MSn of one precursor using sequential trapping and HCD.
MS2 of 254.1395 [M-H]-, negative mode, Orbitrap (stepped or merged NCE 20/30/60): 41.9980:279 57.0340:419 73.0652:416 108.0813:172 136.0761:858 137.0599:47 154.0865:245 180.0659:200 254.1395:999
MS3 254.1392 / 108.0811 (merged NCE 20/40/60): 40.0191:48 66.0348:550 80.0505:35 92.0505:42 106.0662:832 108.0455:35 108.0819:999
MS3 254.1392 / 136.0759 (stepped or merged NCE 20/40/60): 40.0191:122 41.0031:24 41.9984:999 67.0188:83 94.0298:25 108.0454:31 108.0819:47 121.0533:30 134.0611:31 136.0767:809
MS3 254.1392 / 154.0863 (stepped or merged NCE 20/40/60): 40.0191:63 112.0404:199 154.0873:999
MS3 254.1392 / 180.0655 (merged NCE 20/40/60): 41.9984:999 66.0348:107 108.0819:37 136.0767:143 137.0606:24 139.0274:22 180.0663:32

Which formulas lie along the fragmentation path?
C13H20NO4-, minus C6H10O4 gives C7H10N-
C13H20NO4-, minus C5H10O3 gives C8H10NO-
C13H20NO4-, minus C5H8O2 gives C8H12NO2-
C13H20NO4-, minus C4H10O gives C9H10NO3-
Formula	C13H21NO4
Smiles	CC(C)(C)OC(=O)N1CCCC1(CC=C)C(=O)O
